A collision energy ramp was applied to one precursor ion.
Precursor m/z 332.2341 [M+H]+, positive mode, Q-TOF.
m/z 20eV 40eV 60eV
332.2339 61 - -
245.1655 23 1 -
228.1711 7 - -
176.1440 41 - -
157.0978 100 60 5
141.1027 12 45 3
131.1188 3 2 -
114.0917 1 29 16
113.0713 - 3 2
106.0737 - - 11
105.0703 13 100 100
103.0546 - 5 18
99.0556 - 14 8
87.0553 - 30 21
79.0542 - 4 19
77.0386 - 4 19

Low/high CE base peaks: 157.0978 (C7H13N2O2+) / 105.0703 (C8H9+).
Identify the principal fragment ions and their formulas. 245.1655 C15H21N2O+; 176.1440 C12H18N+; 157.0978 C7H13N2O2+; 141.1027 C7H13N2O+; 114.0917 C6H12NO+; 105.0703 C8H9+; 103.0546 C8H7+; 99.0556 C4H7N2O+
Neutral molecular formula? C19H29N3O2
Structural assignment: C1(CN(C(=O)NCCN2CCOCC2)C(C)c2ccccc2)CC1
